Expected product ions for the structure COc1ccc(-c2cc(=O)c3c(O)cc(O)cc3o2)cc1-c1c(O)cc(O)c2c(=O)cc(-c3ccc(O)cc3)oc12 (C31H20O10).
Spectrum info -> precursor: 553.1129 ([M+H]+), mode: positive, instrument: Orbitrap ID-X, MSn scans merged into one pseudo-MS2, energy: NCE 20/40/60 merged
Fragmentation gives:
30-100%: 553.112,121.028,65.038
5-30%: 521.087,417.061,403.045,153.018,111.044
